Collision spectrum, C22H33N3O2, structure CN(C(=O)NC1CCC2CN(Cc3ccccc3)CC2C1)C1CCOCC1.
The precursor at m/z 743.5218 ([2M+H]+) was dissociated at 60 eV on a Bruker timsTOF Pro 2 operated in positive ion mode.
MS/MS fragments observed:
91.054 7
116.107 19 (C6H14NO+)
120.084 3 (C8H10N+)
122.096 3
165.105 4 (C9H13N2O+)
214.159 9
253.191 3
257.165 100
372.266 89
